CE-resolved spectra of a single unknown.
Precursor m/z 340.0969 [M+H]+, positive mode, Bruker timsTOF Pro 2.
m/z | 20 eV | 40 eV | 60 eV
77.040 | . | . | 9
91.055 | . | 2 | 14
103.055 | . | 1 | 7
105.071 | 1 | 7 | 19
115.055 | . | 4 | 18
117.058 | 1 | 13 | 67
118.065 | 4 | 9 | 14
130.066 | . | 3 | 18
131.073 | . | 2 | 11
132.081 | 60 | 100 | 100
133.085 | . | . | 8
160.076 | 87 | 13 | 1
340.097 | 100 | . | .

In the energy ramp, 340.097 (C17H15ClN5O+) starts as the base peak and 132.081 (C9H10N+) ends as it.
So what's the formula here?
C17H14ClN5O
Canonical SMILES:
N1(C(=O)Cn2nnc(-c3ccccc3Cl)n2)CCc2ccccc21
